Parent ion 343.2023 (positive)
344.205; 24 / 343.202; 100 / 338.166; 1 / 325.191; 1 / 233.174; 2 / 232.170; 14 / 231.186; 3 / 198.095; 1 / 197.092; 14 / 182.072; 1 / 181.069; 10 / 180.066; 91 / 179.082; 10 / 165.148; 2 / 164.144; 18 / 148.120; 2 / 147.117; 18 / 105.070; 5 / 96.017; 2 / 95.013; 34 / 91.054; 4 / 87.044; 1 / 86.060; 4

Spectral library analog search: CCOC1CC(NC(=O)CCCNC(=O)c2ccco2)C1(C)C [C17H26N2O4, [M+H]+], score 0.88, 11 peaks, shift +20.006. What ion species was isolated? [M+H]+. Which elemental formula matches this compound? C20H26N2O3. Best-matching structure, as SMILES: c1(C(=O)NCCCC(=O)NC(C)C(C)(C)c2ccccc2)ccco1. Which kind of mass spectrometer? Bruker timsTOF Pro 2. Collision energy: 20 eV. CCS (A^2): 184.6.
